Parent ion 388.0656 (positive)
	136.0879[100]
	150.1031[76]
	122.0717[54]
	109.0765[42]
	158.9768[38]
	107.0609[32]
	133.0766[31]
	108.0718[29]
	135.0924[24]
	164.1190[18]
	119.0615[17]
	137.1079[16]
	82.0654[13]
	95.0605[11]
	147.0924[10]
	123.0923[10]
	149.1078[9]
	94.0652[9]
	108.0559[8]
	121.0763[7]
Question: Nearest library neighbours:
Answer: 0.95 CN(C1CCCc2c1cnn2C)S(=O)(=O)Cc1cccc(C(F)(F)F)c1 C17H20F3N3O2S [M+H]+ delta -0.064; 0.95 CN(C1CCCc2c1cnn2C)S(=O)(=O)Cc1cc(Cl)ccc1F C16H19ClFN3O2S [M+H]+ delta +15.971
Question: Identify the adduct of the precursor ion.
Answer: [M+H]+
Question: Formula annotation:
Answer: C16H19Cl2N3O2S
Question: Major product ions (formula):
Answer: 164.1190 C9H14N3+; 158.9768 C7H5Cl2+; 150.1031 C8H12N3+; 135.0924 C8H11N2+; 133.0766 C8H9N2+; 122.0717 C6H8N3+; 109.0765 C6H9N2+; 107.0609 C6H7N2+
Question: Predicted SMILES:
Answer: CN(C1CCCc2c1cnn2C)S(=O)(=O)Cc1ccc(Cl)cc1Cl
Question: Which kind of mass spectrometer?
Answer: Bruker timsTOF Pro 2
Question: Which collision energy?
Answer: 60 eV
Question: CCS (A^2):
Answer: 183.9
